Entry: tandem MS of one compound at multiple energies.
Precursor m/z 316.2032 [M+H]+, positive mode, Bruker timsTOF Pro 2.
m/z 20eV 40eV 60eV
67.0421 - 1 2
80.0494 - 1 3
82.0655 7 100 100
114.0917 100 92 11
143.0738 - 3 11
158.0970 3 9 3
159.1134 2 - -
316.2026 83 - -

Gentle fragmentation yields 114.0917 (C6H12NO+) as the main ion, while stronger fragmentation makes 82.0655 (C5H8N+) the main ion.
fragments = 143.0738 C10H9N+; 114.0917 C6H12NO+; 82.0655 C5H8N+
formula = C18H25N3O2
smiles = COC1CC(C(=O)NCCc2c[nH]c3cccc(C)c23)N(C)C1
